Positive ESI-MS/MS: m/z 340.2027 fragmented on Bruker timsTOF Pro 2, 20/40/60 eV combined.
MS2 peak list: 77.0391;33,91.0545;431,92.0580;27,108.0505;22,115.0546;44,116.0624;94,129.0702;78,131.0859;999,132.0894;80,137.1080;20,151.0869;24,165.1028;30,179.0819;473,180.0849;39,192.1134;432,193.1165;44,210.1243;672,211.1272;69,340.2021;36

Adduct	[M+H]+
Formula	C20H25N3O2
Smiles	C(=O)(c1c(CC)c(CC)n[nH]c1=O)N(C)C1CCc2ccccc2C1
